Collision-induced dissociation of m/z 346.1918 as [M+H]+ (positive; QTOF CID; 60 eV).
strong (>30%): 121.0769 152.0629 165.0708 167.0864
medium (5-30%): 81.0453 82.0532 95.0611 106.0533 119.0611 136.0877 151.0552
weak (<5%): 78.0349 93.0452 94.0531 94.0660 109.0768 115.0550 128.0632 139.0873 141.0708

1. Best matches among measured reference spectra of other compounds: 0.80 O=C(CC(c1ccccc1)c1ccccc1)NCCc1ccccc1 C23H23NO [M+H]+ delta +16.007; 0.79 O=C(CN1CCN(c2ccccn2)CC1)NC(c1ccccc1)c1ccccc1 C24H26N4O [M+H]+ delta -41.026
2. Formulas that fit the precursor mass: C22H23N3O (+1.2 ppm), C19H24FN3O2 (-2.1 ppm), C12H21F2N9O (+2.3 ppm), C11H23N9O4 (-8.0 ppm), C13H26F3N3O4 (-8.7 ppm); 36 CHNOPSFCl formulas within 10 ppm
3. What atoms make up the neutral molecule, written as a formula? C22H23N3O
4. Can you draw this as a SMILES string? O=C(CC(c1ccccc1)c1ccccc1)NC1CCc2nccn2C1
